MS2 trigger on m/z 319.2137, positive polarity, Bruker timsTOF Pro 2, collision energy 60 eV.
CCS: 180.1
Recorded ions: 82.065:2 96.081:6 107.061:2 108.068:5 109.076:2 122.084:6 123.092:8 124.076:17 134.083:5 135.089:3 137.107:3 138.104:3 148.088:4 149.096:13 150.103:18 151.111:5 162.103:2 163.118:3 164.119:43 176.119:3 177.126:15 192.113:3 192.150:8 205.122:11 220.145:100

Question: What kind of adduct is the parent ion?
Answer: [M+H]+
Question: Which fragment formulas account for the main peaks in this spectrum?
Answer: 220.145 C12H18N3O+; 192.150 C11H18N3+; 164.119 C9H14N3+; 150.103 C8H12N3+; 149.096 C10H13O+; 124.076 C7H10NO+; 123.092 C7H11N2+; 96.081 C6H10N+
Question: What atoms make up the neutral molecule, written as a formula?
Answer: C17H26N4O2
Question: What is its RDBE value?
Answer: 7
Question: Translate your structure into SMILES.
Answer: CCc1cc(N2CCCC(O)(C(=O)N3CCCC3)C2)nc(C)n1
